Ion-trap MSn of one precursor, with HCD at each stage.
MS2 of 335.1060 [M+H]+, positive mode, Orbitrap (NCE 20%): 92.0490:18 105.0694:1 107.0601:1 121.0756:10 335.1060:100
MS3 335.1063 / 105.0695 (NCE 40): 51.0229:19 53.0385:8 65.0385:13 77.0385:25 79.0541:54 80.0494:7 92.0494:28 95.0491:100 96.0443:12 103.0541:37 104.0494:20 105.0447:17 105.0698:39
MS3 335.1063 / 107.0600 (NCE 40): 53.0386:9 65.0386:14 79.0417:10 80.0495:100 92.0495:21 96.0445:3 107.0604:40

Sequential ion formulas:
C16H19N2O4S+, minus C8H10N2O4S gives C8H9+
C16H19N2O4S+, minus C10H12O4S gives C6H7N2+
FORMULA: C16H18N2O4S
SMILES: CCc1ccccc1S(=O)(=O)N(CC(=O)O)Cc1cccnc1
